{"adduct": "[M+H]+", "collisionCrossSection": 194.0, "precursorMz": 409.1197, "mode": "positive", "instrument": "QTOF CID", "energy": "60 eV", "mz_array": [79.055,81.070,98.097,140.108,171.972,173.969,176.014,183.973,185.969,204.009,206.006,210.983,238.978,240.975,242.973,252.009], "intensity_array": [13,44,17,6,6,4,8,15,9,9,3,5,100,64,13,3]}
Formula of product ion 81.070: C6H9+
Which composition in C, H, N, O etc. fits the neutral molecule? C19H22Cl2N4O2
Detected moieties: amide, benzene ring, imidazole, aryl chloride
Canonical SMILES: CC(=O)NC1CCC(N(C)C(=O)c2cn(-c3ccc(Cl)c(Cl)c3)cn2)CC1
What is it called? 1-(3,4-dichlorophenyl)-N-(4-acetamidocyclohexyl)-N-methyl-1H-imidazole-4-carboxamide
